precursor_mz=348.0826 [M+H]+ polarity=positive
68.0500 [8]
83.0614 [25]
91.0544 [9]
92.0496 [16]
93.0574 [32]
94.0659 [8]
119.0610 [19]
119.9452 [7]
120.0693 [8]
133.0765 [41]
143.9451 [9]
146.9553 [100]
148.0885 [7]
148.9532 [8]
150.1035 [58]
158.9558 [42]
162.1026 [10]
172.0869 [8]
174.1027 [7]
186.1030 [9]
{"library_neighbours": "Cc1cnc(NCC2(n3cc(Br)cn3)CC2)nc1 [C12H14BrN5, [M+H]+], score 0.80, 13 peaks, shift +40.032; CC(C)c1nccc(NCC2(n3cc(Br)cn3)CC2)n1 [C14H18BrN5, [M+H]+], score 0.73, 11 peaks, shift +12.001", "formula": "C15H18BrN5", "fragments": "186.1030 C11H12N3+; 162.1026 C9H12N3+; 158.9558 C4H4BrN2+; 150.1035 C8H12N3+; 146.9553 C3H4BrN2+; 133.0765 C8H9N2+; 119.0610 C7H7N2+; 92.0496 C6H6N+", "groups": "pyrazole; pyrimidine; aryl bromide", "smiles": "Cc1cc(NCC2(n3cc(Br)cn3)CC2)nc(C2CC2)n1", "instrument": "Bruker timsTOF Pro 2", "collision_energy": "60 eV", "ccs": "179.6"}
